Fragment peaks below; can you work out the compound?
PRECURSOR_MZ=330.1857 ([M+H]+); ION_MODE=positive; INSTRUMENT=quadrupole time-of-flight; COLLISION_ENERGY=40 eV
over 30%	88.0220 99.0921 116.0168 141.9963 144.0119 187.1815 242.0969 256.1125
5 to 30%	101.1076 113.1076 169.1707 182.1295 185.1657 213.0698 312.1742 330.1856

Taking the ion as [M+H]+, the neutral mass is 330.1857 - 1.0073 = 329.1784 Da.
Neutral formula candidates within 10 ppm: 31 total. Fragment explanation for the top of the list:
C15H27N3O3S +3.4 ppm, 100%
C10H28ClN7OS +6.0 ppm, 78%
C9H28N7O2PS +6.5 ppm, 65%
Fragment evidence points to C15H27N3O3S; deviation +3.4 ppm, 4 rings plus double bonds.
The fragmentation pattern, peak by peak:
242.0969 C10H16N3O2S+, loss of C5H12O
187.1815 C10H23N2O+, loss of C5H5NO2S
144.0119 C5H6NO2S+, loss of C10H22N2O
116.0168 C4H6NOS+, loss of C11H22N2O2
88.0220 C3H6NS+, loss of C12H22N2O3
Here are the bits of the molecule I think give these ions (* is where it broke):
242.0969 *CN1CCN(C(=O)CN2CSCC2=O)CC1
187.1815 *N1CCN(CC(O)C(C)(C)C)CC1
144.0119 *C(=O)CN1CSCC1=O
116.0168 *CN1CSCC1=O
The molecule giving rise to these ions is CC(C)(C)C(O)CN1CCN(C(=O)CN2CSCC2=O)CC1 (C15H27N3O3S).
